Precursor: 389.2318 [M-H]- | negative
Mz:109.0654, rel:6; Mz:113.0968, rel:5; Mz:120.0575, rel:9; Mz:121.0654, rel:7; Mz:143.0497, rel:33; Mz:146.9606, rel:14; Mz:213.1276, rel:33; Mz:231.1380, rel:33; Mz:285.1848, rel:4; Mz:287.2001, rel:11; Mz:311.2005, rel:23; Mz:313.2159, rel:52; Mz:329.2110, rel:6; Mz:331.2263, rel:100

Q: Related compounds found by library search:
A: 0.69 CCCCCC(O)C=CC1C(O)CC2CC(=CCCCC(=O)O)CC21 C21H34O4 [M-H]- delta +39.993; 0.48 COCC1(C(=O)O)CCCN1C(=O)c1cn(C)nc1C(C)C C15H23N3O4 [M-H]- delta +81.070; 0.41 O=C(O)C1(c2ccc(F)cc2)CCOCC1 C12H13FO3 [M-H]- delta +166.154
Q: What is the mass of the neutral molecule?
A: 390.2406
Q: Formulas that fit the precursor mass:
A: C11H32ClFN10O2 (+2.2 ppm), C27H34S (+2.4 ppm), C23H34O5 (-4.0 ppm); 21 CHNOPSFCl formulas within 5 ppm
Q: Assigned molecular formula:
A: C23H34O5
Q: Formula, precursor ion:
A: C23H33O5-
Q: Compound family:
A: Benzenoids > Benzene and substituted derivatives > Phenoxyacetic acid derivatives
Q: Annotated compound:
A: Treprostinil
Q: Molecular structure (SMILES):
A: CCCCCC(O)CCC1C(O)CC2Cc3c(cccc3OCC(=O)O)CC21
Q: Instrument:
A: Orbitrap ID-X
Q: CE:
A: NCE 60
